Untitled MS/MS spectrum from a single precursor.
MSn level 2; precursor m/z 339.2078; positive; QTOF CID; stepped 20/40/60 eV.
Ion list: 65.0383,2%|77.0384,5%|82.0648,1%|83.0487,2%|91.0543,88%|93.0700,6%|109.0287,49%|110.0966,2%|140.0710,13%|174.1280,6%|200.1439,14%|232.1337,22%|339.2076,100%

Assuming [M+H]+, what neutral mass results? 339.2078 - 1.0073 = 338.2005 Da.
At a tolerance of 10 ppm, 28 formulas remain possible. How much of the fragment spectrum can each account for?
C18H27FN2O3 -0.1 ppm, 97%
C19H31O3P -1.6 ppm, 70%
C21H26N2O2 +3.2 ppm, 97%
C18H30N2O2S -6.7 ppm, 97%
Candidate C21H26N2O2 preferred (+3.2 ppm, RDBE 10); candidates such as C18H27FN2O3 achieve the same coverage only with more heteroatom kinds.
So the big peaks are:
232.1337 C14H18NO2+, loss of C7H9N
200.1439 C14H18N+, loss of C7H9NO2
174.1280 C12H16N+, loss of C9H11NO2
140.0710 C7H10NO2+, loss of C14H17N
109.0287 C6H5O2+, loss of C15H22N2
93.0700 C7H9+, loss of C14H18N2O2
91.0543 C7H7+, loss of C14H20N2O2; benzyl/tropylium
Fragmentation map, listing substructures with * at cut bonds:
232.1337 *C1CCC(*)CC(N(C)C(=O)c2ccoc2C)C1
200.1439 *C1CC2CCC(C1)N2Cc1ccccc1
140.0710 *N(C)C(=O)c1ccoc1C
109.0287 *C(=O)c1ccoc1C
Solution: N-{8-benzyl-8-azabicyclo[3.2.1]octan-3-yl}-N,2-dimethylfuran-3-carboxamide (C21H26N2O2), SMILES c1ccccc1CN1C2CCC1CC(N(C)C(=O)c1ccoc1C)C2.
